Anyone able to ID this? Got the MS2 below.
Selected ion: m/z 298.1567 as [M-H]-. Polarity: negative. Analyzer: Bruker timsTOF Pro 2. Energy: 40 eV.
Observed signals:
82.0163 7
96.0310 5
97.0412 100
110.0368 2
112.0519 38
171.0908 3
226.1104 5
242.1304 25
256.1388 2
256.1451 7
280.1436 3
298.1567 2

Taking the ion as [M-H]-, the neutral mass is 298.1567 + 1.0073 = 299.1640 Da.
22 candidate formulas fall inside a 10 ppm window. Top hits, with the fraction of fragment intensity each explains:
C14H22FN3O3 -1.8 ppm, 98%
C17H21N3O2 +2.0 ppm, 99%
C12H21F4N3O +6.4 ppm, 97%
C10H18FN9O +7.2 ppm, 99%
Equal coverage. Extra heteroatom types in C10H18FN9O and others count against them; C17H21N3O2 stands (+2.0 ppm, RDBE 9).
Fragment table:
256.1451 C15H18N3O-, loss of C2H2O
242.1304 C14H16N3O-, loss of C3H4O
97.0412 C4H5N2O-, loss of C13H15NO
96.0310 C4H4N2O-, loss of C13H16NO
82.0163 C3H2N2O-, loss of C14H18NO
Portions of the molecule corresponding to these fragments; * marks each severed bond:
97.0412 *Nc1cc(C)on1
96.0310 *Nc1cc(C)on1
82.0163 *Nc1cc(*)on1
The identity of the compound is Cc1cc(NC(=O)C(C)Nc2cccc3c2CCCC3)no1, formula C17H21N3O2.
